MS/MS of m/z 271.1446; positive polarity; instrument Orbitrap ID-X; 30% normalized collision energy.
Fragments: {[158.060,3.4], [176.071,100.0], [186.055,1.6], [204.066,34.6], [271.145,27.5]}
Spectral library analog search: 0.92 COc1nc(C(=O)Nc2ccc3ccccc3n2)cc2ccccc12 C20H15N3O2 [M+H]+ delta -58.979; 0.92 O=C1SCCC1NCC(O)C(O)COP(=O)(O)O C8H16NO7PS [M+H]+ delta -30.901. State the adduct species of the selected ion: [M+H]+. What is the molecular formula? C16H18N2O2. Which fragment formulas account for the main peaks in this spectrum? 158.060 C10H8NO+. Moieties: amide; methoxy; benzene ring; pyridine; piperidine. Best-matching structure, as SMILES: COc1ccc2nc(C(=O)N3CCCCC3)ccc2c1.
